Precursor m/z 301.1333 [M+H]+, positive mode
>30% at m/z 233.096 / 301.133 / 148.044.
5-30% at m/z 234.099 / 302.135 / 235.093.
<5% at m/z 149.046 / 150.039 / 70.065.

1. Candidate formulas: C12H20N4O3S (+1.4 ppm), C15H16F4N2 (+3.5 ppm), C10H25N2O4PS (-4.1 ppm), C11H23Cl2FN4 (-7.9 ppm); 37 CHNOPSFCl formulas within 10 ppm
2. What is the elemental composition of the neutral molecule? C12H20N4O3S
3. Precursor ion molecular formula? C12H21N4O3S+
4. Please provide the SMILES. CC(Cn1cccn1)NC(=O)C1CCCN1S(C)(=O)=O
5. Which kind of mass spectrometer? Bruker timsTOF Pro 2
6. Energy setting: 20 eV
7. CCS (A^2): 161.0
